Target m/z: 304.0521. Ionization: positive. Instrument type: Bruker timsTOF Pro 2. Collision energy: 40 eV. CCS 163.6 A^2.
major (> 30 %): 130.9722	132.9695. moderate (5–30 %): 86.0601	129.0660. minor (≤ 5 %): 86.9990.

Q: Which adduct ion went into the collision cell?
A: [M+H]+
Q: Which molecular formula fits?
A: C11H14ClN3O3S
Q: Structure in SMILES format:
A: N1(C(=O)NCc2ccc(Cl)s2)CCOC(C(N)=O)C1
